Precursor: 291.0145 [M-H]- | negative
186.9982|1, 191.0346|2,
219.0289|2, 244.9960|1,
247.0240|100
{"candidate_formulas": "C13H8O8 (-0.5 ppm), C9H13ClN4OS2 (-0.5 ppm), C8H15Cl2FN2O2S (+0.8 ppm), C14H7ClF2N2O (+1.0 ppm), C13H7F2N2O2P (+1.6 ppm); 34 CHNOPSFCl formulas within 5 ppm", "formula": "C13H8O8", "precursor_ion": "C13H7O8-", "fragments": "247.0240 C12H7O6-", "neutral_losses": "CO2 (carbon dioxide) to 247.0240", "class": "Phenylpropanoids and polyketides / Isocoumarins and derivatives", "smiles": "O=C1CC(C(=O)O)c2c1oc(=O)c1cc(O)c(O)c(O)c21", "name": "(1S)-7,8,9-trihydroxy-3,5-dioxo-1,2-dihydrocyclopenta[c]isochromene-1-carboxylic acid", "reported_from": "Punica granatum, Phyllanthus niruri, Phyllanthus virgatus and others", "instrument": "Orbitrap ID-X", "collision_energy": "30% (normalized)"}
